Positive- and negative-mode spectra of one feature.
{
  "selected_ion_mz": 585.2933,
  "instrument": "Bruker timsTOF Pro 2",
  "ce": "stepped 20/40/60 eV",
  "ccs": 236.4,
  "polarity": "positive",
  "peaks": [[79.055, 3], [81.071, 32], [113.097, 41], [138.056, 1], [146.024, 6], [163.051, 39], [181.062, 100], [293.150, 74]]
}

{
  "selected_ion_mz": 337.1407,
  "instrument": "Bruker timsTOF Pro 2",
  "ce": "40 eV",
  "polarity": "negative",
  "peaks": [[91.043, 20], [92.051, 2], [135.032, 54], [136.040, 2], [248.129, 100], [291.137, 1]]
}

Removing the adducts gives 292.1430 from 585.2933 as [2M+H]+, 292.1425 from 337.1407 as [M+HCOO]-.
Formula: C15H20N2O4
Fragments: from the [M+HCOO]- precursor, 248.129 C14H18NO3-; 135.032 C7H5NO2-; 91.043 C6H5N-
Smiles: COC1CCCCC1OC(=O)c1cccc(NC(N)=O)c1
